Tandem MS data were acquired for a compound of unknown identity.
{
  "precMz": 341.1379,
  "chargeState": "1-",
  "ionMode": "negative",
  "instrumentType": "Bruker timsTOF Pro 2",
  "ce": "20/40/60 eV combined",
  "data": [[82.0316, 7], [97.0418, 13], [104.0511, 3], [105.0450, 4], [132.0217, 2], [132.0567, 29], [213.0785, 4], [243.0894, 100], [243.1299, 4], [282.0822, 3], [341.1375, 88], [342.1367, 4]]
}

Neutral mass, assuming [M-H]-: 341.1379 + 1.0073 = 342.1452 Da.
62 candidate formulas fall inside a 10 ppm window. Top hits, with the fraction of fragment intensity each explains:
C16H18N6O3 +3.3 ppm, 96%
C16H26N2O2S2 +4.7 ppm, 96%
C11H19ClN10O +5.8 ppm, 91%
C10H19N10O2P +6.3 ppm, 93%
Coverage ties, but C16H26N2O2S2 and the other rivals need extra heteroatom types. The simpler C16H18N6O3 is right (+3.3 ppm; RDBE 11).
Working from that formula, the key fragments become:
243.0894 C12H11N4O2-, loss of C4H6N2O
213.0785 C11H9N4O-, loss of C5H8N2O2
132.0567 C7H6N3-, loss of C9H11N3O3
97.0418 C4H5N2O-, loss of C12H12N4O2
82.0316 C4H4NO-, loss of C12H13N5O2
Matched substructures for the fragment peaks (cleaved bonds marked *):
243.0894 *C1COCC1NC(=O)c1cnn2ccc(C)nc12
132.0567 *c1cnn2ccc(C)nc12
97.0418 *Oc1cnn(C)c1
82.0316 *NC1COCC1*
Annotated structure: 5-methyl-N-[(3S,4S)-4-[(1-methyl-1H-pyrazol-4-yl)oxy]oxolan-3-yl]pyrazolo[1,5-a]pyrimidine-3-carboxamide (C16H18N6O3), Cc1ccn2ncc(C(=O)NC3COCC3Oc3cnn(C)c3)c2n1
Mirror-image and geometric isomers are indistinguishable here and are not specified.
